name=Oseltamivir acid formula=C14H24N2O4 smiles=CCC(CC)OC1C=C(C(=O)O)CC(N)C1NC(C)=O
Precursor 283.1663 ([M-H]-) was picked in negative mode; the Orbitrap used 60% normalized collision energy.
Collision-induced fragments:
40.019 3
41.003 6
41.998 29
58.029 63
65.039 4
66.034 12
85.065 12
92.050 100
93.034 11
107.061 4
109.077 3
134.060 11
136.040 3
137.023 3
